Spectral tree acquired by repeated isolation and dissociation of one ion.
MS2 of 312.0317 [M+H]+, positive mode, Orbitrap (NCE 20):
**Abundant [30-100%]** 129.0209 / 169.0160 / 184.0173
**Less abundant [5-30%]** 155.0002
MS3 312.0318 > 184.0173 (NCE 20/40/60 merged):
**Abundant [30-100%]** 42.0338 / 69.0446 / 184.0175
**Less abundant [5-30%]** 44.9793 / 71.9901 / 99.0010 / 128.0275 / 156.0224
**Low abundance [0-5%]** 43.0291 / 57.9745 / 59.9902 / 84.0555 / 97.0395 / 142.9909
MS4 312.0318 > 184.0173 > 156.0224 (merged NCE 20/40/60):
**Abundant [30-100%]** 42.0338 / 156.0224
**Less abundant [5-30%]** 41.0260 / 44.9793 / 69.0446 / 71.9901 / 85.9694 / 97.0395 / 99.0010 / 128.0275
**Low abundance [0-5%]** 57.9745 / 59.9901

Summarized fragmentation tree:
C11H11ClN5O2S+ -(C5H5ClN2)-> C6H6N3O2S+ -(CO)-> C5H6N3OS+
{"formula": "C11H10ClN5O2S", "smiles": "c1(C)n[nH]c(SCC(=O)Nc2ccc(Cl)cn2)nc1=O"}
